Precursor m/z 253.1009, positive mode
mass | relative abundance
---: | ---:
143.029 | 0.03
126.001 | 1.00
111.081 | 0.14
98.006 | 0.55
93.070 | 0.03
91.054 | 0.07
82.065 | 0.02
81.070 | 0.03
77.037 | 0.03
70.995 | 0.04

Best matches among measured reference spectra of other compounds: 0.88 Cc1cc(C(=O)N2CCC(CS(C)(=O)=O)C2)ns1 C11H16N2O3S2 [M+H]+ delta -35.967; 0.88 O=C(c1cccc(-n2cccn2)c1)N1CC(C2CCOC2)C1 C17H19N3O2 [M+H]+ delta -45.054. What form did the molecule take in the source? [M+H-CH3OH]+. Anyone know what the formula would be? C13H20N2O3S. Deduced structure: COC1(C(C)NC(=O)c2cc(C)sn2)CCOCC1. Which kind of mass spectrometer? Bruker timsTOF Pro 2. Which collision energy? 40 eV. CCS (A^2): 155.8.
